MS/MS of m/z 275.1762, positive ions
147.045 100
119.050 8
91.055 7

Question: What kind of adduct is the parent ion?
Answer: [M+H]+
Question: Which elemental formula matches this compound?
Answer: C16H22N2O2
Question: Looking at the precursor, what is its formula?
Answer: C16H23N2O2+
Question: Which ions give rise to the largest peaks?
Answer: 147.045 C9H7O2+, 119.050 C8H7O+, 91.055 C7H7+
Question: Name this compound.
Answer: 1-[1-(2,3-dihydro-1-benzofuran-5-carbonyl)piperidin-3-yl]ethan-1-amine
Question: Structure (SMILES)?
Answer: CC(N)C1CCCN(C(=O)c2ccc3c(c2)CCO3)C1
Question: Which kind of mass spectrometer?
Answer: Bruker timsTOF Pro 2
Question: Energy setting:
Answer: 40 eV
Question: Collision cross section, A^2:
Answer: 167.1
